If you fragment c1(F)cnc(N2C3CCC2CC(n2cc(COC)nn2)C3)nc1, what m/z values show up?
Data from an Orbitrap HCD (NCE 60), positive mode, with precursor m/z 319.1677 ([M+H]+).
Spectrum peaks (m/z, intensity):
m/z:65.0385 | int:8.2
m/z:67.0542 | int:100.0
m/z:91.0542 | int:21.6
m/z:93.0699 | int:41.4
m/z:95.0492 | int:7.1
m/z:105.0447 | int:3.1
m/z:114.0463 | int:63.3
m/z:126.0463 | int:33.6
m/z:138.0464 | int:3.8
m/z:150.0464 | int:16.4
m/z:152.0620 | int:15.0
m/z:164.0620 | int:23.4
m/z:165.0697 | int:6.0
m/z:178.0778 | int:30.3
m/z:206.1090 | int:25.8
